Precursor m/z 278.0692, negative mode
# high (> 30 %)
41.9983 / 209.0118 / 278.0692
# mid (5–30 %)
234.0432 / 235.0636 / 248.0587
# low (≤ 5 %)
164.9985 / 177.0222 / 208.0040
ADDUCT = [M-H]-
NEUTRAL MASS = 279.0775
CANDIDATE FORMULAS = C8H14ClF4N3O (+1.2 ppm), C13H14ClN3O2 (-3.5 ppm), C10H14FNO7 (+3.7 ppm), C5H16Cl2FN7O (-4.5 ppm), C14H17NOS2 (+4.7 ppm); 17 CHNOPSFCl formulas within 5 ppm
FORMULA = C13H14ClN3O2
NAME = Imepitoin
SMILES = O=C1N=C(N2CCOCC2)CN1c1ccc(Cl)cc1
INSTRUMENT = Orbitrap ID-X, MSn scans merged into one pseudo-MS2
COLLISION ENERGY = NCE 20/30/40/60 merged
